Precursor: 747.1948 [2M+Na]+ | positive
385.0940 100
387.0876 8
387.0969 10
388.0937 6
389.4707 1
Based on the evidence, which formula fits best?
C18H19ClN2O4
Instrument:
Bruker timsTOF Pro 2
Which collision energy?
40 eV
Collision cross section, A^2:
251.5
